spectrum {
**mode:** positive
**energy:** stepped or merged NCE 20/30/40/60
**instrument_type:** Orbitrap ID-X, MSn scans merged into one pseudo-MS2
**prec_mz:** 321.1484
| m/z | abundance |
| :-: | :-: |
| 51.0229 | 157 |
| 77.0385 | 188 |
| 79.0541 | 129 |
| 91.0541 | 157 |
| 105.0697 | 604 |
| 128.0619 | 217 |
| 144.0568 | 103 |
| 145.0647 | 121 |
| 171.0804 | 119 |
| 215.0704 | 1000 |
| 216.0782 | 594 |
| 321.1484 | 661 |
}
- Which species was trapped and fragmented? [M+H]+
- Calc. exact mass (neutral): 320.1412
- Elemental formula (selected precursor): C21H21O3+
- Suggest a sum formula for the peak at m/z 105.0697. C8H9+
- what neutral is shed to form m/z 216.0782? C8H9
- Formula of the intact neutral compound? C21H20O3
- Substructures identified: benzene ring
- Deduced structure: Cc1cccc(COc2cc(C)cc3oc(=O)c4c(c23)CCC4)c1
